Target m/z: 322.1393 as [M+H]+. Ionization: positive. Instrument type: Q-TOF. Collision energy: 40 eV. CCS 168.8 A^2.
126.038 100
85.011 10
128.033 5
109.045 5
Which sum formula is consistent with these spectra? C16H20FN3OS
Determine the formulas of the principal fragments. 126.038 C6H8NS+, 109.045 C7H6F+
Characteristic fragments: 109.045 = fluorobenzyl
Give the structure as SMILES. Cc1nc(C(C)NC(=O)NCCCc2cccc(F)c2)cs1
